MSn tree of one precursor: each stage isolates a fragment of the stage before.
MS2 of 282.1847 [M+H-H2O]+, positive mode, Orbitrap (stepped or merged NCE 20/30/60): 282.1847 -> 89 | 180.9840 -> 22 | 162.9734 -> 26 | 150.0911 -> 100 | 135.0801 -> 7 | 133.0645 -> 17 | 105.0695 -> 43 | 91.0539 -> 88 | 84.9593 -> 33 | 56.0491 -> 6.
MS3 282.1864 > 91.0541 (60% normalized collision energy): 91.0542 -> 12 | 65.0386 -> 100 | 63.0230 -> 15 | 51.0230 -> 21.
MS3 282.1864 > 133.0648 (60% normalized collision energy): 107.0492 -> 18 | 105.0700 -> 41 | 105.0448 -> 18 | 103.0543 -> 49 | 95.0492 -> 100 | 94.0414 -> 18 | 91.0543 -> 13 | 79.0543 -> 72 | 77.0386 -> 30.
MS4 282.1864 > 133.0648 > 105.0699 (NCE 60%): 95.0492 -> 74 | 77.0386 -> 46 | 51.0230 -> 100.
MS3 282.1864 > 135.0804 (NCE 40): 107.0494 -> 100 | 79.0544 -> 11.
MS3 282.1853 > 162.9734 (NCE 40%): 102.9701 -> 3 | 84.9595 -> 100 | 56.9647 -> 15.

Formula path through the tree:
C19H24NO+ -(C12H17NO)-> C7H7+
C19H24NO+ -(C10H15N)-> C9H9O+ -(CO)-> C8H9+
C19H24NO+ -(C10H13N)-> C9H11O+
Proposed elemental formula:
C19H25NO2
Which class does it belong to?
Phenylpropanes
Q: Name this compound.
Lopac-N-153
Structure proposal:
c1(C(O)C(C)NC(C)CCc2ccccc2)ccc(O)cc1
